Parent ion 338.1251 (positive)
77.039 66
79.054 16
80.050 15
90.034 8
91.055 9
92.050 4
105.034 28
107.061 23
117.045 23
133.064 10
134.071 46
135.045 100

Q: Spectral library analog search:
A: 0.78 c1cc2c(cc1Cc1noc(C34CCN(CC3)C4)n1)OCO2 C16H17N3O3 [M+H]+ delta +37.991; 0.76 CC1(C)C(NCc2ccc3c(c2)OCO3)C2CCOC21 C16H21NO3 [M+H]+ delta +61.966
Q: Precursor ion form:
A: [M+H]+
Q: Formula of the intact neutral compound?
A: C17H15N5O3
Q: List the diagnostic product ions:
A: 135.045 = methylenedioxybenzyl or methoxybenzoyl, 91.055 = benzyl/tropylium, 77.039 = phenyl
Q: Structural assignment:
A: O=C(CCc1ccc2c(c1)OCO2)Nc1cccc(-n2cnnn2)c1
Q: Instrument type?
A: Bruker timsTOF Pro 2
Q: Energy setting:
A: 60 eV
Q: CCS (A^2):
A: 182.8
